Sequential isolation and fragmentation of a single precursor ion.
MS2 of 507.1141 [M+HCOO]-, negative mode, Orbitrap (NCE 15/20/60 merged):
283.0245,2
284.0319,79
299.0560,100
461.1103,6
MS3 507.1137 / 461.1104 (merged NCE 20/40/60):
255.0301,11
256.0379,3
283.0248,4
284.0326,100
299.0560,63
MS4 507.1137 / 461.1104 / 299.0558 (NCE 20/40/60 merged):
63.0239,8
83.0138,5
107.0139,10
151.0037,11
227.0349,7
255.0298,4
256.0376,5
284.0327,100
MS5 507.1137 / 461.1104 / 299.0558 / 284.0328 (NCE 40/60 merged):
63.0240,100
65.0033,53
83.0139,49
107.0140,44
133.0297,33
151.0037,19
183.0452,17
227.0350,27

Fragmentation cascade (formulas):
C23H23O13-, minus CH2O2 gives C22H21O11-, minus C6H10O5 gives C16H11O6-, minus CH3 gives C15H8O6-
Formula: C22H22O11
Np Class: Shikimates and Phenylpropanoids; Flavonoids; Flavones
Smiles: COc1ccc(-c2cc(=O)c3c(O)cc(OC4OC(CO)C(O)C(O)C4O)cc3o2)cc1O
Reported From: Ferulopsis hystrix, Galium verum and 2 more
